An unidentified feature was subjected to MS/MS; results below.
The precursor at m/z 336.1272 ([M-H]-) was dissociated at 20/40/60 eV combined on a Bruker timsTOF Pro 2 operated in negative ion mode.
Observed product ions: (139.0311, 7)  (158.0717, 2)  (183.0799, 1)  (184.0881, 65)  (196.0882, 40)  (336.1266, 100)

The [M-H]- assignment implies a neutral mass of 336.1272 + 1.0073 = 337.1345 Da.
Of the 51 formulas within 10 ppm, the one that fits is C18H16FN5O (+1.7 ppm, RDBE 13).
Observed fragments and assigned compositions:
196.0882 C12H10N3-, loss of C6H5FN2O
184.0881 C11H10N3-, loss of C7H5FN2O
139.0311 C6H4FN2O-, loss of C12H11N3
Fragments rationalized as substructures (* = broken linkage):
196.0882 *CCCC(*)c1nc(-c2ccccc2)n[nH]1
184.0881 *CCC(*)c1nc(-c2ccccc2)n[nH]1
139.0311 *N(*)C(=O)c1cncc(F)c1
The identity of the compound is O=C(c1cncc(F)c1)N1CCCC1c1nc(-c2ccccc2)n[nH]1, formula C18H16FN5O.
Stereo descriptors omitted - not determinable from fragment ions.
